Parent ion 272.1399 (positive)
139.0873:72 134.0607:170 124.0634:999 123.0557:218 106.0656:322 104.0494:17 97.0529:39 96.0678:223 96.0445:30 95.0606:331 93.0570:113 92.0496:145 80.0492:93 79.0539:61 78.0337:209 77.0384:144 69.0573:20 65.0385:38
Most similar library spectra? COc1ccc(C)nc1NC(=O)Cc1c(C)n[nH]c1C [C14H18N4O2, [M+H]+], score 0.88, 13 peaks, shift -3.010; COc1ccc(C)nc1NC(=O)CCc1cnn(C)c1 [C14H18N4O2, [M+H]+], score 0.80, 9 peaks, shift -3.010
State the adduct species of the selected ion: [M+H]+
Based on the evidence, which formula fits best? C15H17N3O2
DBE: 9
Which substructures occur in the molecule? amide, methoxy, pyridine
What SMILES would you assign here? COc1ccc(C)nc1NC(=O)CCc1cccnc1
Which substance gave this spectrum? N-(3-methoxy-6-methylpyridin-2-yl)-3-(pyridin-3-yl)propanamide
Instrument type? Bruker timsTOF Pro 2
CE: 60 eV
Collision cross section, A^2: 157.3
